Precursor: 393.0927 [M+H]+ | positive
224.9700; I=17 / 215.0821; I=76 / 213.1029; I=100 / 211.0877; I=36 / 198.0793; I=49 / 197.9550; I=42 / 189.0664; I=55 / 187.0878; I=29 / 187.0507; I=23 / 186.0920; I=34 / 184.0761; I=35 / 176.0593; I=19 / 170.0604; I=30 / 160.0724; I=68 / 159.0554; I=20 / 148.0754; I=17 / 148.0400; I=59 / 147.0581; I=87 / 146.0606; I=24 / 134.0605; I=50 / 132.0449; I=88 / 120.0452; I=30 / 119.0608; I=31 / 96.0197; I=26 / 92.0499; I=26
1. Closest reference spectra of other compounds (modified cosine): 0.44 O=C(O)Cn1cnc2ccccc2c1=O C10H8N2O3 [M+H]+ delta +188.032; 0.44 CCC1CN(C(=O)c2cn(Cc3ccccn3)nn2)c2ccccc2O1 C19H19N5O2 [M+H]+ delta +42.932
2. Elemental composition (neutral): C17H21BrN4O2
3. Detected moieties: amide; benzene ring; aryl bromide
4. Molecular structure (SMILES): CC1(C)CN(C(=O)c2cn(C(C)(C)C)nn2)c2ccc(Br)cc2O1
5. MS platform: Bruker timsTOF Pro 2
6. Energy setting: 60 eV
7. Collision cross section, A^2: 183.4
